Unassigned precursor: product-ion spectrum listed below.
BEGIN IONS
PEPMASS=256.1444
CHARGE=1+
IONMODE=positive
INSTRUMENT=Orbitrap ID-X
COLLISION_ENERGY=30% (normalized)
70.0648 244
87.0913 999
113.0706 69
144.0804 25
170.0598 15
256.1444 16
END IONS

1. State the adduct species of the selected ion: [M+H]+
2. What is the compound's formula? C15H17N3O
3. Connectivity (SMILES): O=C(Nc1cccc2ccccc12)NC1CCNC1
